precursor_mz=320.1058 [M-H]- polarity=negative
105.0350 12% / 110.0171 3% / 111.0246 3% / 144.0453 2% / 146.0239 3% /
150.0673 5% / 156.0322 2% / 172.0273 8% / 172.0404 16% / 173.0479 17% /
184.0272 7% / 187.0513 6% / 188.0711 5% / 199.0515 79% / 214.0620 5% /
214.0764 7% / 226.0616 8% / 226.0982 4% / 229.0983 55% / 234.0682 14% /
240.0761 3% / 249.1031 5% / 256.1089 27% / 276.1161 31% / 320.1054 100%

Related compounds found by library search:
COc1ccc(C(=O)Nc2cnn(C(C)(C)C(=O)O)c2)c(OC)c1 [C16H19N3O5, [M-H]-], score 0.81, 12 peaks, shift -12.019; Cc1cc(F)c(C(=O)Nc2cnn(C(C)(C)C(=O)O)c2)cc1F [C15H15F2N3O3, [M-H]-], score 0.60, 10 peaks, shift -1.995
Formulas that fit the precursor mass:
C15H16FN3O4 (+1.8 ppm), C10H20ClN7OS (-2.4 ppm), C23H15NO (-7.1 ppm), C10H19N5O5S (+7.4 ppm); 51 CHNOPSFCl formulas within 10 ppm
Anyone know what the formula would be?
C15H16FN3O4
Formula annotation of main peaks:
276.1161 C14H15FN3O2-, 256.1089 C14H14N3O2-, 199.0515 C11H7N2O2-
RDBE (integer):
9
Any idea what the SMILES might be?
COc1ccc(C(=O)Nc2cnn(C(C)(C)C(=O)O)c2)c(F)c1
Instrument:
Bruker timsTOF Pro 2
Collision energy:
stepped 20/40/60 eV
CCS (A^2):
167.4
